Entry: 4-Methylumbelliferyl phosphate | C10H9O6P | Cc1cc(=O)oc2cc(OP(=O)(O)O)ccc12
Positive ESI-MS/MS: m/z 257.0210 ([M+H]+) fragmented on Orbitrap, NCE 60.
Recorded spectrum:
79.0539 : 15 / 93.0696 : 11 / 103.0539 : 36 / 105.0695 : 44 / 115.0539 : 25 / 121.0646 : 33 / 147.0440 : 14 / 148.0517 : 10 / 177.0547 : 100 / 257.0215 : 12
